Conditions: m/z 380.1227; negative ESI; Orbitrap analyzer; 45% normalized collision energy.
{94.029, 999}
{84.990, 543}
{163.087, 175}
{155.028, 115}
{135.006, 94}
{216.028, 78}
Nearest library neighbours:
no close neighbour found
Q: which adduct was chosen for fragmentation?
[M-H]-
Possible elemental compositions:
C18H18F3N3O3 (-0.1 ppm), C11H24ClF3N5O2P (-2.2 ppm), C13H27ClF2NO5P (+4.3 ppm), C12H23N5O7S (-4.8 ppm), C17H23ClF3NO3 (-4.9 ppm); 60 CHNOPSFCl formulas within 5 ppm
What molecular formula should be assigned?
C18H18F3N3O3
Key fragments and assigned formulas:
216.028 C9H5F3NO2-; 163.087 C9H11N2O-; 84.990 CF3O-
Elucidated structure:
c1(C(=O)NCc2ccc(OC(F)(F)F)cc2)cncc(N2CCOCC2)c1
